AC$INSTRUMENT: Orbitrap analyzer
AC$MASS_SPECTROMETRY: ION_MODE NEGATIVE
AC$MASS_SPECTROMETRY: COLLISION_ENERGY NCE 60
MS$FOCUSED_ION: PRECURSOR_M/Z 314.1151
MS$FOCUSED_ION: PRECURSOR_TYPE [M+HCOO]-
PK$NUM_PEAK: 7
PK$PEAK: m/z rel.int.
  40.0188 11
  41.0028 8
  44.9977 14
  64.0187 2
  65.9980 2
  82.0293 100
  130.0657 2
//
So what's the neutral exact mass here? 269.1164
What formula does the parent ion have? C16H16N3O4-
What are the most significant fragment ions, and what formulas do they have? 82.0293 C4H4NO-, 41.0028 C2HO-, 40.0188 C2H2N-
Annotate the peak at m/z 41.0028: C2HO-
Name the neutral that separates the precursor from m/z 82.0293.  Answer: C12H12N2O3
Based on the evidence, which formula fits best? C15H15N3O2
What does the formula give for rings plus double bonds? 10
Functional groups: amide, benzene ring, indole
Structure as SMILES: Cc1ccc2[nH]c(C(=O)NCc3cc(C)on3)cc2c1
